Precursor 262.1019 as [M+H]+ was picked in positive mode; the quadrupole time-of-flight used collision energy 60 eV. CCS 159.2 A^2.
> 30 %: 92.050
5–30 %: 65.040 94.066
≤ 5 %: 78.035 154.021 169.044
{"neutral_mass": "261.0936", "precursor_ion": "C13H16N3OS+", "fragments": "94.066 C6H8N+, 92.050 C6H6N+", "formula": "C13H15N3OS", "rdbe": "8", "groups": "amide; pyridine; thiazole", "name": "N-(4-ethyl-5-methyl-1,3-thiazol-2-yl)-6-methylpyridine-2-carboxamide", "smiles": "CCc1nc(NC(=O)c2cccc(C)n2)sc1C"}
